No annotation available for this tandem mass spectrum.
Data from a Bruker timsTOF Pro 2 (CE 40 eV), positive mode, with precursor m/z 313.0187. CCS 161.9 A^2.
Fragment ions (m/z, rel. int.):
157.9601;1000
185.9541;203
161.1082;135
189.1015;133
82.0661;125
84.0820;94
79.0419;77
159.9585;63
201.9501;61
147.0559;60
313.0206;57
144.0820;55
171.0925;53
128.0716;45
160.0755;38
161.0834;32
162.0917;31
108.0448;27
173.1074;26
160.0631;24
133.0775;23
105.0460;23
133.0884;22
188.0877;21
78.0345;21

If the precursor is [M+H]+, then M = 313.0187 - 1.0073 = 312.0114 Da.
The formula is C12H13BrN2O3 (+1.5 ppm, RDBE 7).
My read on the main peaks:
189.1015 C11H13N2O+, loss of CHBrO2
185.9541 C6H5BrNO+, loss of C6H9NO2
171.0925 C11H11N2+, loss of CH3BrO3
161.1082 C10H13N2+, loss of C2HBrO3
157.9601 C5H5BrN+, loss of C7H9NO3
147.0559 C8H7N2O+, loss of C4H7BrO2
84.0820 C5H10N+, loss of C7H4BrNO3; tetrahydropyridinium (piperidine type)
82.0661 C5H8N+, loss of C7H6BrNO3
79.0419 C5H5N+, loss of C7H9BrNO3
Confirmed: O=C(O)C1CCCCN1C(=O)c1ccncc1Br (C12H13BrN2O3).
